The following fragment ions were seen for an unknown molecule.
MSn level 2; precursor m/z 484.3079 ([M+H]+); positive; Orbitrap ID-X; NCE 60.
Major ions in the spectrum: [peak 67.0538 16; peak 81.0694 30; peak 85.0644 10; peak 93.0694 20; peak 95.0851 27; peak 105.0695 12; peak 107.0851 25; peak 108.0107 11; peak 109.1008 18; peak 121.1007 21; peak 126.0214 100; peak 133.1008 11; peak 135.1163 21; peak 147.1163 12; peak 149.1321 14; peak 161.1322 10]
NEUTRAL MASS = 483.3018
PRECURSOR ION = C26H46NO5S+
FRAGMENTS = 126.0214 C2H8NO3S+, 95.0851 C7H11+, 81.0694 C6H9+
FORMULA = C26H45NO5S
RDBE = 5
CLASS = Lipids and lipid-like molecules / Steroids and steroid derivatives
NP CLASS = Terpenoids / Steroids
GROUPS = amide, alcohol, sulfonic acid, steroid-type tetracycle
SMILES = N(CCS(=O)(=O)O)C(=O)CCC(C)C1CCC2C3CCC4CC(O)CCC4(C)C3CCC12C
NAME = Taurolithocholic acid
REPORTED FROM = Homo sapiens
